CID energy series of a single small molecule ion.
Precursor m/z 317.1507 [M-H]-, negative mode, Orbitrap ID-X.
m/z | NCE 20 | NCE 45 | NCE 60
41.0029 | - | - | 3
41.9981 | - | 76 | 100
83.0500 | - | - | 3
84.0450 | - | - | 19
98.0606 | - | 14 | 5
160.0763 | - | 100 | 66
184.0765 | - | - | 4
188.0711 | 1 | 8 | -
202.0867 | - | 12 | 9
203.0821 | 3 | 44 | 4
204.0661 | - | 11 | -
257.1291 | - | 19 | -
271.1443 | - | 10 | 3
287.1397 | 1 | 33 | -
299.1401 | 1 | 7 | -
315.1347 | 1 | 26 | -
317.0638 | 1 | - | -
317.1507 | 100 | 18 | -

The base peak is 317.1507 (C17H21N2O4-) when the collision energy is low and 41.9981 (CNO-) when it is high.
{"fragments": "287.1397 C16H19N2O3-, 257.1291 C15H17N2O2-, 204.0661 C11H10NO3-, 203.0821 C11H11N2O2-, 202.0867 C12H12NO2-, 160.0763 C10H10NO-, 98.0606 C5H8NO-, 84.0450 C4H6NO-", "formula": "C17H22N2O4", "smiles": "O=C(NC1(CO)CCOCC1)c1cccc(N2CCCC2=O)c1"}
